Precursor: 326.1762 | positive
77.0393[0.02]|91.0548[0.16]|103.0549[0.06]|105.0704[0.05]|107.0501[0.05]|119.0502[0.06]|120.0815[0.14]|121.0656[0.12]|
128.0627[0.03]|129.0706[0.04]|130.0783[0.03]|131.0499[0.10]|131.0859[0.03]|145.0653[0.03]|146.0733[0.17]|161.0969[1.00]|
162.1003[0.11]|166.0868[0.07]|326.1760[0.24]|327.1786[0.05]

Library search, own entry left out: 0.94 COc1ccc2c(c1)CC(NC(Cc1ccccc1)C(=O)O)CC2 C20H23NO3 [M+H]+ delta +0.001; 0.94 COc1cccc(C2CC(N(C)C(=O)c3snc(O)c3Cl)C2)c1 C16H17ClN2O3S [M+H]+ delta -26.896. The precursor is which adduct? [M+H]+. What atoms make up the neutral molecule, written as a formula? C20H23NO3. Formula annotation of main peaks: 161.0969 C11H13O+, 146.0733 C10H10O+, 121.0656 C8H9O+, 120.0815 C8H10N+, 91.0548 C7H7+. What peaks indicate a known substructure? 120.0815 = phenylalanine immonium; 91.0548 = benzyl/tropylium. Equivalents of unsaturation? 10. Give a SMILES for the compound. COc1cccc2c1CCC(NC(Cc1ccccc1)C(=O)O)C2. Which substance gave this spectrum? (2R)-2-[(5-methoxy-1,2,3,4-tetrahydronaphthalen-2-yl)amino]-3-phenylpropanoic acid. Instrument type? Bruker timsTOF Pro 2. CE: 20/40/60 eV combined. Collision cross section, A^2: 246.2.
